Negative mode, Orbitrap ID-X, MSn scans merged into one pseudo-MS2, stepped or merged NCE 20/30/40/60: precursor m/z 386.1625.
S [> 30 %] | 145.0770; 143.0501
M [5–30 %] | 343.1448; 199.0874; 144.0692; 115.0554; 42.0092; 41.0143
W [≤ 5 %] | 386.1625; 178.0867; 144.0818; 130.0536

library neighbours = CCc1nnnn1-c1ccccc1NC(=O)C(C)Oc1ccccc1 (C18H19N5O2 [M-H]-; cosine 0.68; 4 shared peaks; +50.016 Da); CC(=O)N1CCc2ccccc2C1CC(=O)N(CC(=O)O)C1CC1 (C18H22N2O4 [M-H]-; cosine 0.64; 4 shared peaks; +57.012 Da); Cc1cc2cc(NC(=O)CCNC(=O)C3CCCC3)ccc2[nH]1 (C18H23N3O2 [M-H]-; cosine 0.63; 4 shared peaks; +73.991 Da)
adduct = [M-H]-
neutral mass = 387.1695
formula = C22H21N5O2
precursor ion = C22H20N5O2-
smiles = Cc1ccc(-n2nnnc2CNC(=O)COc2ccc3ccccc3c2)cc1C
